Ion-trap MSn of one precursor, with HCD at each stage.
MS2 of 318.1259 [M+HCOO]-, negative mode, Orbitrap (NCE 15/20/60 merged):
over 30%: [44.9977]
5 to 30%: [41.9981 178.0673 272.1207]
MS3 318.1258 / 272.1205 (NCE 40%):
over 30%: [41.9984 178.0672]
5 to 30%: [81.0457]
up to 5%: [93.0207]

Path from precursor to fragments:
C16H17FN3O3-, minus CH2O2 gives C15H15FN3O-
- MolecularFormula: C15H16FN3O
- Structure, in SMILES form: Fc1ccc(C2CC2C(=O)NCc2cn[nH]c2C)cc1
